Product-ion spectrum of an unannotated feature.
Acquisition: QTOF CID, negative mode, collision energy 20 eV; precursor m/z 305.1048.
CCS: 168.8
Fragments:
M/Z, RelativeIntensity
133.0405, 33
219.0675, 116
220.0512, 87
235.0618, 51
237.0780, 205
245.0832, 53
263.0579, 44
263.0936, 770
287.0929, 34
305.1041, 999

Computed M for [M-H]-: 305.1048 + 1.0073 = 306.1121
We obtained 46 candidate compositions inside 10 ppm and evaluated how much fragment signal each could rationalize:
C17H14N4O2 +1.3 ppm, 100%
C9H18N6O4S +3.4 ppm, 100%
C15H19N2O3P -4.1 ppm, 100%
C10H11FN10O +6.3 ppm, 100%
Coverage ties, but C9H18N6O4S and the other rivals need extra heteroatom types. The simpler C17H14N4O2 is right (+1.3 ppm; RDBE 13).
Top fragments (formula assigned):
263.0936 C15H11N4O-, loss of C2H2O
245.0832 C15H9N4-, loss of C2H4O2
237.0780 C13H9N4O-, loss of C4H4O
220.0512 C13H6N3O-, loss of C4H7NO
219.0675 C13H7N4-, loss of C4H6O2
Give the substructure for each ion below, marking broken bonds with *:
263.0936 *Nc1ccccc1N(C(=O)c1ccc(C#N)cn1)C(*)C
237.0780 *Nc1ccccc1N(*)C(=O)c1ccc(C#N)cn1
220.0512 *c1ccccc1N(*)C(=O)c1ccc(C#N)cn1
Final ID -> CC1CC(=O)Nc2ccccc2N1C(=O)c1ccc(C#N)cn1 | C17H14N4O2
Chiral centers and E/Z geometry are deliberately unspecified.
